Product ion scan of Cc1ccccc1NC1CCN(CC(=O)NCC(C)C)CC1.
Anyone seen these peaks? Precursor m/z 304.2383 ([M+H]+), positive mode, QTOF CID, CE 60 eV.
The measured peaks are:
(96.081 999) C6H10N+;(86.097 476) C5H12N+;(145.089 109) C10H11N+;(144.081 95) C10H10N+;(130.065 78) C9H8N+;(81.058 72) C5H7N+;(84.081 67) C5H10N+;(131.073 61) C9H9N+
